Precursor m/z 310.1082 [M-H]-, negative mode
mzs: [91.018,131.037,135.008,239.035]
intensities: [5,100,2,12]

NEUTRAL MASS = 311.1158
FORMULA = C18H17NO4
FRAGMENTS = 131.037 C8H5NO-; 91.018 C6H3O-
CLASS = Benzenoids / Phenol ethers
SMILES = CCOc1ccc(-c2oncc2-c2ccc(OC)cc2)c(O)c1
NAME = 5-ethoxy-2-[4-(4-methoxyphenyl)-1,2-oxazol-5-yl]phenol
INSTRUMENT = Orbitrap ID-X
COLLISION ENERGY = 60% (normalized)
